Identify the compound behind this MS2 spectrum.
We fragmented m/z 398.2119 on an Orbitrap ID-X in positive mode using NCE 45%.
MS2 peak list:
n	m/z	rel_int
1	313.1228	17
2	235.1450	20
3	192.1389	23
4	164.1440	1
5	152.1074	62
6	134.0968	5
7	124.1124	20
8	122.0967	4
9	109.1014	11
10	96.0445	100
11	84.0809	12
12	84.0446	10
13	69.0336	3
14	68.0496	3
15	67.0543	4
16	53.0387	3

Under [M+H]+, neutral M equals 398.2119 - 1.0073 = 397.2046 Da.
Of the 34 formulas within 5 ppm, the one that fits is C19H31N3O4S (+2.8 ppm, RDBE 6).
Going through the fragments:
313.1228 C14H21N2O4S+, loss of piperidine (C5H11N)
235.1450 C13H19N2O2+, loss of C6H13NO2S
192.1389 C12H18NO+, loss of C7H14N2O3S
152.1074 C9H14NO+, loss of C10H18N2O3S
124.1124 C8H14N+, loss of C11H18N2O4S
96.0445 C5H6NO+, loss of C14H26N2O3S
84.0809 C5H10N+, loss of C14H22N2O4S; tetrahydropyridinium (piperidine type)
Fragments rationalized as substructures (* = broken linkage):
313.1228 *CC=CC(=O)N1CCC2C1C(C(C)C)C(=O)N2S(C)(=O)=O
235.1450 *CC=CC(=O)N1CCC2C1C(C(C)C)C(=O)N2*
152.1074 *C(=O)C=CCN1CCCCC1
124.1124 *C=CCN1CCCCC1
ID: C12C(C(C)C)C(=O)N(S(C)(=O)=O)C1CCN2C(=O)C=CCN1CCCCC1  FORMULA: C19H31N3O4S
Which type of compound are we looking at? Organoheterocyclic compounds > Pyrrolidines > N-acylpyrrolidines
